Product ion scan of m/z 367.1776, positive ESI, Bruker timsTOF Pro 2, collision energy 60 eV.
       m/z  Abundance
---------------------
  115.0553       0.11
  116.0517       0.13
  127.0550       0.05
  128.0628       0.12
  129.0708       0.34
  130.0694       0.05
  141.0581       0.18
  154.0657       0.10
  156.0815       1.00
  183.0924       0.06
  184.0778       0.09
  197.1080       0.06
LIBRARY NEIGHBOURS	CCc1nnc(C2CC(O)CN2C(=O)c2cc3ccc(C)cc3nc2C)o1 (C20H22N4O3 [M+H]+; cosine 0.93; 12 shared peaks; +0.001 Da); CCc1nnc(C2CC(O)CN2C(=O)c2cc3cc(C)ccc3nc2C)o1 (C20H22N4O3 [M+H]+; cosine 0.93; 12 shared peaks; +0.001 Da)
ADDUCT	[M+H]+
FORMULA	C20H22N4O3
FRAGMENTS	184.0778 C12H10NO+; 183.0924 C12H11N2+; 156.0815 C11H10N+; 154.0657 C11H8N+; 141.0581 C10H7N+
SMILES	COC1CC(c2nnc(C)o2)N(C(=O)c2cc3cc(C)ccc3nc2C)C1
